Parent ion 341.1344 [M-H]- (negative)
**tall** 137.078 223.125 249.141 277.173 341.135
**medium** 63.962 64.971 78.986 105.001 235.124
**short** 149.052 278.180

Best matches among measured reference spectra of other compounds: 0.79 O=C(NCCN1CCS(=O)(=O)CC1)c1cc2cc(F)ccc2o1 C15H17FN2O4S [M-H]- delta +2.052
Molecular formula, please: C16H23FN2O3S
Fragment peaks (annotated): 277.173 C16H22FN2O-; 249.141 C14H18FN2O-; 223.125 C12H16FN2O-; 137.078 C9H10F-; 78.986 CH3O2S-
Substructures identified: amide, sulfone, tertiary amine, benzene ring, aryl fluoride
What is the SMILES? C(CN1CCS(=O)(=O)CC1)NC(=O)C(CC)c1ccc(F)cc1
Which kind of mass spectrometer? Bruker timsTOF Pro 2
Energy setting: stepped 20/40/60 eV
Collision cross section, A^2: 178.2
